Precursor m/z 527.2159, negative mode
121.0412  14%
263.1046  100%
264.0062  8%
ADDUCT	[2M-H]-
FORMULA	C13H16N2O4
FRAGMENTS	263.1046 C13H15N2O4-; 121.0412 C6H5N2O-
SMILES	O=C(NCC1(C(=O)O)CCOCC1)c1ccncc1
INSTRUMENT	Bruker timsTOF Pro 2
COLLISION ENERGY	20/40/60 eV combined
CCS	216.3
